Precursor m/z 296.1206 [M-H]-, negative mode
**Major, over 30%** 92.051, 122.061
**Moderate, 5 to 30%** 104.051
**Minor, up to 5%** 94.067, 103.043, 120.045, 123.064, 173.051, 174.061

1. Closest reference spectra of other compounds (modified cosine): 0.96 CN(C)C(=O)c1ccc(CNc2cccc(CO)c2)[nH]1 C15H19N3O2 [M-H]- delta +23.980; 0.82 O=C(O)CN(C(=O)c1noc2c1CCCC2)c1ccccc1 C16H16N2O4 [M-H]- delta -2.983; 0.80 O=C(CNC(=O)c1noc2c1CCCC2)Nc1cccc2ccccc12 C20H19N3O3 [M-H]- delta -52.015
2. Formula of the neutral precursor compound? C17H16FN3O
3. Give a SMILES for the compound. OCc1cccc(NCc2c[nH]nc2-c2ccc(F)cc2)c1
4. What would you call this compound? [3-({[3-(4-fluorophenyl)-1H-pyrazol-4-yl]methyl}amino)phenyl]methanol
5. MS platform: Bruker timsTOF Pro 2
6. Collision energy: 40 eV
7. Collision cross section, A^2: 175.5
